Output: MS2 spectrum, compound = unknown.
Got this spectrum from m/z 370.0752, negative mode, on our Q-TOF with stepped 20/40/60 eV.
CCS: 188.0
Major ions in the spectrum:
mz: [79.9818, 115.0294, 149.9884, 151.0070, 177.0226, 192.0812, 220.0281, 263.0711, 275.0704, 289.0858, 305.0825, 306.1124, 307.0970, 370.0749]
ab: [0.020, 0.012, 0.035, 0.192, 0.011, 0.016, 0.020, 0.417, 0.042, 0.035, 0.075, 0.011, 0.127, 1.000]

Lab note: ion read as [M-H]-, so M = 370.0752 + 1.0073 = 371.0825 Da.
Taking C14H18ClN5O3S from the 132 candidates at 10 ppm (+1.6 ppm error, RDBE 8).
The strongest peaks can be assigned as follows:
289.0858 C14H14ClN4O-, loss of H3NO2S
275.0704 C13H12ClN4O-, loss of CH5NO2S
263.0711 C12H12ClN4O-, loss of C2H5NO2S
151.0070 C7H4ClN2-, loss of C7H13N3O3S
These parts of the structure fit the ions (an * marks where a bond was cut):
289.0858 *CCN1CCN(C(=O)c2n[nH]c3ccc(Cl)cc23)CC1
275.0704 *CN1CCN(C(=O)c2n[nH]c3ccc(Cl)cc23)CC1
263.0711 *N1CCN(C(=O)c2n[nH]c3ccc(Cl)cc23)CC1
151.0070 *c1n[nH]c2ccc(Cl)cc12
Identity: 2-[4-(5-chloro-1H-indazole-3-carbonyl)piperazin-1-yl]ethane-1-sulfonamide, C14H18ClN5O3S, structure NS(=O)(=O)CCN1CCN(C(=O)c2n[nH]c3ccc(Cl)cc23)CC1.
